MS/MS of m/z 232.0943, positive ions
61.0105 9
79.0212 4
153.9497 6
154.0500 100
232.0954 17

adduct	[M+Na]+
formula	C11H15NO3
groups	amide, benzene ring
name	Etosalamide
smiles	CCOCCOc1ccccc1C(N)=O
instrument	Orbitrap ID-X
collision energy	NCE 30%
